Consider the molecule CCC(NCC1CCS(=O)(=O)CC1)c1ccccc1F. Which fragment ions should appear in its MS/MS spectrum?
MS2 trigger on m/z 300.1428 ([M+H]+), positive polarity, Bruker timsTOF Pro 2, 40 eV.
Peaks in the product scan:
(109.045, 100)
(81.070, 7)
(147.048, 7)
(137.076, 2)
Collision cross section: 168.0
